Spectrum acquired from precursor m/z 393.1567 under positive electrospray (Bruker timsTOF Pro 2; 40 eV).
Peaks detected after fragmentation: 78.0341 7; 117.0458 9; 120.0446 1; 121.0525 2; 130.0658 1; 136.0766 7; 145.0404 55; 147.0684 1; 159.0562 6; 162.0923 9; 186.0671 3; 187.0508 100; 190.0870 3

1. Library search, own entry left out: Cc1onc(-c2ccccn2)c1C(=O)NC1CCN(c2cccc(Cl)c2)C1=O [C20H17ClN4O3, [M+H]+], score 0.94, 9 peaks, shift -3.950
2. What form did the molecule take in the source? [M+H]+
3. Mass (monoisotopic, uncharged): 392.1485
4. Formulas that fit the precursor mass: C18H27ClF2N2OS (-1.6 ppm), C21H20N4O4 (+2.5 ppm), C16H29ClN4OS2 (+5.8 ppm), C9H26ClFN10S2 (+9.8 ppm); 139 CHNOPSFCl formulas within 10 ppm
5. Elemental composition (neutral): C21H20N4O4
6. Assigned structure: COc1ccccc1N1CCC(NC(=O)c2c(-c3ccccn3)noc2C)C1=O
7. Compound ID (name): N-[1-(2-methoxyphenyl)-2-oxopyrrolidin-3-yl]-5-methyl-3-(pyridin-2-yl)-1,2-oxazole-4-carboxamide
